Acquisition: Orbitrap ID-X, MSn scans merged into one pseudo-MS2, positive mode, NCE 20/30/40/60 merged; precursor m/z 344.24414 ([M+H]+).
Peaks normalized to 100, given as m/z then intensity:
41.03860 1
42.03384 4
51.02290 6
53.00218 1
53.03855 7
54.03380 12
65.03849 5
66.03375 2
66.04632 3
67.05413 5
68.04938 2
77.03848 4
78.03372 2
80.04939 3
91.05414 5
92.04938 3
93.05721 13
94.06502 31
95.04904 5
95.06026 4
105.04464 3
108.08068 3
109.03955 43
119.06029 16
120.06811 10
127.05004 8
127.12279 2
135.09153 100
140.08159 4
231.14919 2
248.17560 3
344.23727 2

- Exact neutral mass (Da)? 343.2372
- Which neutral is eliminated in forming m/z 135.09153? C11H19N3O
- what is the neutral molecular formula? C19H29N5O
- What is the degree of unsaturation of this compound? 8
- Annotation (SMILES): CCC(CC)n1nc(C)cc1C(=O)N(C)C1CCCc2c1cnn2C
